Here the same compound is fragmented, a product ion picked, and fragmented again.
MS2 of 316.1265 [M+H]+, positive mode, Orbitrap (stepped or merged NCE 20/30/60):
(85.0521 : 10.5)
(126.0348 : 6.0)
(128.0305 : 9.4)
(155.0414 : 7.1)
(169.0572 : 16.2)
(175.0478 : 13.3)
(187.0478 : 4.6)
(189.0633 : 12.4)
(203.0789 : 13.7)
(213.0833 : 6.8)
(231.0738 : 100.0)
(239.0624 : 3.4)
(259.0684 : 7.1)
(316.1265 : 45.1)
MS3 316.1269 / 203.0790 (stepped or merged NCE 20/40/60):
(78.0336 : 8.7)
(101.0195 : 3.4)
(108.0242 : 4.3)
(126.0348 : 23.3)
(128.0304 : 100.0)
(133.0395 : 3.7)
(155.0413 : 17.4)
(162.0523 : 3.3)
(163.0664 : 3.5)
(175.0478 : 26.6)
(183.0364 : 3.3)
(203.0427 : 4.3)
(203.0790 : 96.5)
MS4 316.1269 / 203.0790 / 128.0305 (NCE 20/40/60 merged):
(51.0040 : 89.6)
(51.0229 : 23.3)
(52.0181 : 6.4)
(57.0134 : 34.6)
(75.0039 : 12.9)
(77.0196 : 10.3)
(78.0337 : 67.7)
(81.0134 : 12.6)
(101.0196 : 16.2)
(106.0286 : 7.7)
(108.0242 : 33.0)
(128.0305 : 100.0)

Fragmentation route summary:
C14H17F3N3O2+, minus C5H7NO2 gives C9H10F3N2+, minus C3H6FN gives C6H4F2N+
- Predicted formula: C14H16F3N3O2
- Proposed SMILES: O=C(NC1CC1)C1CN(c2ncccc2C(F)(F)F)CCO1
- What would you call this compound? N-cyclopropyl-4-[3-(trifluoromethyl)pyridin-2-yl]morpholine-2-carboxamide
